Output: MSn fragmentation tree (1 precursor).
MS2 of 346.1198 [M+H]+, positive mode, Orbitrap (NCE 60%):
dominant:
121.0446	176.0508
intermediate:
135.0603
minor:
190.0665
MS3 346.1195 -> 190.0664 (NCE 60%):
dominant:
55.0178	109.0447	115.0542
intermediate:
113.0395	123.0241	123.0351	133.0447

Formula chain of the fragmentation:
C17H17FN3O4+ -(C6H8N2O3)-> C11H9FNO+
Question: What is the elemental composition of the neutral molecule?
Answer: C17H16FN3O4
Question: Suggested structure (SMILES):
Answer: O=C1CCC(NC(=O)CCc2ncc(-c3ccc(F)cc3)o2)C(=O)N1
